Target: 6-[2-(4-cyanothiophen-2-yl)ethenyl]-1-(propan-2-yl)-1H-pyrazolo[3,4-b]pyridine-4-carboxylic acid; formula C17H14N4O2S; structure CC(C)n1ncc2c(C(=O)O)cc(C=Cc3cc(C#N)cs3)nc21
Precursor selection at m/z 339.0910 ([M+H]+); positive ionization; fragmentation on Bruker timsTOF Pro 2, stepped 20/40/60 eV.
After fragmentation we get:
high: 297.045 [C14H9N4O2S+]	339.092 [C17H15N4O2S+]
mid: 179.061	196.022	197.020	223.029	224.033	251.039 [C13H7N4S+]	263.058	279.035 [C14H7N4OS+]
low: 198.026	219.067
Collision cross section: 189.2
